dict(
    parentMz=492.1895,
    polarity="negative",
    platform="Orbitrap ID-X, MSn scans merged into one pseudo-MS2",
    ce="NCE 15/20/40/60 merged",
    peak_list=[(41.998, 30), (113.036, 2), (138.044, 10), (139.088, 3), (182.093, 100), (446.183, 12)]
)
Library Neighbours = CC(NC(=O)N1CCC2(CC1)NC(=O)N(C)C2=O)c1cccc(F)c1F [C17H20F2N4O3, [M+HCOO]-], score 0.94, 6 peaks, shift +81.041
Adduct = [M+HCOO]-
Formula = C24H25N5O4
Fragments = 446.183 C24H24N5O4-, 182.093 C8H12N3O2-, 139.088 C7H11N2O-, 138.044 C6H6N2O2-, 41.998 CNO-
Diagnostic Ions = 41.998 = cyanate
Smiles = c1cccc2c1N(C(=O)c1cccc(NC(=O)N3CCC4(CC3)NC(=O)N(C)C4=O)c1)CC2
